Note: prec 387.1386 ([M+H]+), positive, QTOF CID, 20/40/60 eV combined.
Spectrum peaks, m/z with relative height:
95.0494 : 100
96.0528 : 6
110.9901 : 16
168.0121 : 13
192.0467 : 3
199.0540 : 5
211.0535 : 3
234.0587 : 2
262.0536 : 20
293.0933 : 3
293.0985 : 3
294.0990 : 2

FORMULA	C20H22N2O4S
SMILES	Cc1ccc(CN(C)C(=O)c2ccc(C(=O)N(C)Cc3ccc(C)o3)s2)o1
